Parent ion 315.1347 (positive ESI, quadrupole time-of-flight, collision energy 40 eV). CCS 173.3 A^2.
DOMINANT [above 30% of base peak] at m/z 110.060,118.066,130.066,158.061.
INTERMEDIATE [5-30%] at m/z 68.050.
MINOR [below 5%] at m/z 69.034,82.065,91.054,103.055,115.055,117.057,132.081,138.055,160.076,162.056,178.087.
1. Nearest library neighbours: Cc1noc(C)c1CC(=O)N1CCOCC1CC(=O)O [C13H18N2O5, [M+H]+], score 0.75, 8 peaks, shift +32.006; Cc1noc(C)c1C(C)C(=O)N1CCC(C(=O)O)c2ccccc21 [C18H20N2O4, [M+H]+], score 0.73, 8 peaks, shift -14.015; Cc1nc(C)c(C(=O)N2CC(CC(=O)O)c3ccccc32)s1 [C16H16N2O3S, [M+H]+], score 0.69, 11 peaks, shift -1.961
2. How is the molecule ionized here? [M+H]+
3. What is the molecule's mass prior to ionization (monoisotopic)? 314.1267
4. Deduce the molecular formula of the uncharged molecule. C17H18N2O4
5. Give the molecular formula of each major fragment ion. 158.061 C10H8NO+; 130.066 C9H8N+; 118.066 C8H8N+; 110.060 C6H8NO+; 68.050 C4H6N+
6. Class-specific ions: 91.054 = benzyl/tropylium
7. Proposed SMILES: Cc1noc(C)c1CC(=O)N1CC(CC(=O)O)c2ccccc21
